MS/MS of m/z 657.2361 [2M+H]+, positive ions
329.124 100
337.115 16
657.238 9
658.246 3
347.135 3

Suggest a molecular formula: C14H15F3N4O2. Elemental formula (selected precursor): C28H31F6N8O4+. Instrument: Bruker timsTOF Pro 2. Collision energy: 20 eV. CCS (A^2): 228.2.
